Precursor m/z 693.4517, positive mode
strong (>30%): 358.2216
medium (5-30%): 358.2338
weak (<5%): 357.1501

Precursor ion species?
[2M+Na]+
Which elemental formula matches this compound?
C17H29N5O2
Calculated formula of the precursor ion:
C34H58N10NaO4+
Instrument:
Bruker timsTOF Pro 2
Which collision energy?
20 eV
